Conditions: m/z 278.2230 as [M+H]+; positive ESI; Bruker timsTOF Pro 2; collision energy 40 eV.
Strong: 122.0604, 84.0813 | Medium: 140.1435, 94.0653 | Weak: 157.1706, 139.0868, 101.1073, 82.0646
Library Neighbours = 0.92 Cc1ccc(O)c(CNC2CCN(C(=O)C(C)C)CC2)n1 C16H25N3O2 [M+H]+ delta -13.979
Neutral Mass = 277.2154
Candidate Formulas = C16H27N3O (+1.1 ppm), C13H28FN3O2 (-3.0 ppm), C15H32ClNO (-5.5 ppm), C9H24FN9 (+6.7 ppm); 5 CHNOPSFCl formulas within 10 ppm
Formula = C16H27N3O
Diagnostic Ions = 84.0813 = tetrahydropyridinium (piperidine type)
Smiles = C(NC1CCN(C(C)(C)C)CC1)c1nc(C)ccc1O
